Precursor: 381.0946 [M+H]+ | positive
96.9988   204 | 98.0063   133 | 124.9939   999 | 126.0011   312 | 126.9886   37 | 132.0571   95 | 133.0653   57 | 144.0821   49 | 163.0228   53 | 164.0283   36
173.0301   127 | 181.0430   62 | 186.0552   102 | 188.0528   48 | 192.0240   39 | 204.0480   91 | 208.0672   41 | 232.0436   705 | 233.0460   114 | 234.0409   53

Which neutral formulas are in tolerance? C17H20N2O4S2 (+2.3 ppm), C12H13ClF4N8 (-3.8 ppm), C15H23ClFN2O2PS (-4.5 ppm), C13H26ClFO5S2 (-5.5 ppm); 175 CHNOPSFCl formulas within 10 ppm
Molecular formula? C17H20N2O4S2
Determine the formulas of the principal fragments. 232.0436 C12H10NO2S+, 208.0672 C10H12N2OS+, 204.0480 C11H10NOS+, 188.0528 C11H10NS+, 181.0430 C8H9N2OS+, 124.9939 C5H3NOS+, 98.0063 C4H4NS+, 96.9988 C4H3NS+
What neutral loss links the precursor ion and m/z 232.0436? C5H11NO2S
Predicted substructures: amide, sulfone, benzene ring, thiazole
Q: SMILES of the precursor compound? Cc1ccc(OCc2nc(C(=O)N(C)C3CCS(=O)(=O)C3)cs2)cc1
Name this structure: N-(1,1-dioxo-1lambda6-thiolan-3-yl)-N-methyl-2-[(4-methylphenoxy)methyl]-1,3-thiazole-4-carboxamide
Which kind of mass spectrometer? Bruker timsTOF Pro 2
CE: 40 eV
CCS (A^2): 186.8
